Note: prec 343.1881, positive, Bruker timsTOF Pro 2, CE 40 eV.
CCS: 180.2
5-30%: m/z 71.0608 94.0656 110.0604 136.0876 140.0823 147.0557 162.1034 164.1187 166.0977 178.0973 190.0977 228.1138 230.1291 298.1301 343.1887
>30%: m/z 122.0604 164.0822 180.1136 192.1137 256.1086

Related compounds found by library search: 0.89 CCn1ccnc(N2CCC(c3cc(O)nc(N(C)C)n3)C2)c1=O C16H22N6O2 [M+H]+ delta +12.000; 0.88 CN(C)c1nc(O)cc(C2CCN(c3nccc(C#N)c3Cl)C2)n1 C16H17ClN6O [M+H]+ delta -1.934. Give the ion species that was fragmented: [M+H]+. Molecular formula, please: C17H22N6O2. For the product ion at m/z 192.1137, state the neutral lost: C7H9N3O. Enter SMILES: CN(C)c1nc(O)cc(C2CCN(c3nccn(C4CC4)c3=O)C2)n1.
